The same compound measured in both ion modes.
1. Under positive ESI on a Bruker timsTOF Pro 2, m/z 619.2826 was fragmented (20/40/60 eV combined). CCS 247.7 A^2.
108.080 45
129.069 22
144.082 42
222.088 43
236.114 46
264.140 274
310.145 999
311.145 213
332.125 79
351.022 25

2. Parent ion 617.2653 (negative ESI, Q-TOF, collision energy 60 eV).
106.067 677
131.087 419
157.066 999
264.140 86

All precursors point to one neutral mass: 309.1377 from 619.2826 as [2M+H]+, 309.1363 from 617.2653 as [2M-H]-.
FORMULA	C19H19NO3
FRAGMENTS	from the [2M-H]- precursor, 264.140 C18H18NO-, 157.066 C11H9O-, 131.087 C10H11-, 106.067 C7H8N-
SMILES	O=C(O)Cc1cccc(NC(=O)Cc2cccc(C3CC3)c2)c1
